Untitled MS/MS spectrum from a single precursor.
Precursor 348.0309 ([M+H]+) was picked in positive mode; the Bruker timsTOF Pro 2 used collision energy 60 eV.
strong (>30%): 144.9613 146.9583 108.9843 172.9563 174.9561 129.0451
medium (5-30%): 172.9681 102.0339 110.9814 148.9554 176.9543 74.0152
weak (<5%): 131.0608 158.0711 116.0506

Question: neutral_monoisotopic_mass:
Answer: 347.0228
Question: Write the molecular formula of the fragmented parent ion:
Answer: C16H12Cl2N3O2+
Question: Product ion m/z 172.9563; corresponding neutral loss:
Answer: C9H9N3O
Question: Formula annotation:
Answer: C16H11Cl2N3O2
Question: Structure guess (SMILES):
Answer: Nc1nc(COC(=O)c2cccc(Cl)c2Cl)nc2ccccc12
